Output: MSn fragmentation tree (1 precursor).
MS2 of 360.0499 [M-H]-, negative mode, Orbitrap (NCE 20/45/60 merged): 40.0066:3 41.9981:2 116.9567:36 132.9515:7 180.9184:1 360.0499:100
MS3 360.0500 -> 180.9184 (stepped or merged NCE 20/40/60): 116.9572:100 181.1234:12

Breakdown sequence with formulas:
C15H19ClNO3S2- -(C11H17NO)-> C4H2ClO2S2-
Q: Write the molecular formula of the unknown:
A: C15H20ClNO3S2
Q: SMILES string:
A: O=C(NS(=O)(=O)c1sccc1Cl)C1CCC2CCCCC2C1
